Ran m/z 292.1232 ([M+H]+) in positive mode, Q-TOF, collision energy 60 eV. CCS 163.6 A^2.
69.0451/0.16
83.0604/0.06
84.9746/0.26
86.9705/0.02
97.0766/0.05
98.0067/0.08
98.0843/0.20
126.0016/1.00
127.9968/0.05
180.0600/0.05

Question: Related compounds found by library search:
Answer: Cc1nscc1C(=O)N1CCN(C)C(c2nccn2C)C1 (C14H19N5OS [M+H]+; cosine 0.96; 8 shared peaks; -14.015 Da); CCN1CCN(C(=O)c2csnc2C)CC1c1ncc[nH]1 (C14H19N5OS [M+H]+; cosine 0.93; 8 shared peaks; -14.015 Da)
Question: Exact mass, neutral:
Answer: 291.1154
Question: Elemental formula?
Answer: C13H17N5OS
Question: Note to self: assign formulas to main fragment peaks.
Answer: 126.0016 C5H4NOS+; 98.0843 C5H10N2+; 69.0451 C3H5N2+
Question: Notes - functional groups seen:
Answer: amide; tertiary amine; piperazine; imidazole
Question: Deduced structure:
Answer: Cc1nscc1C(=O)N1CCN(C)C(c2ncc[nH]2)C1
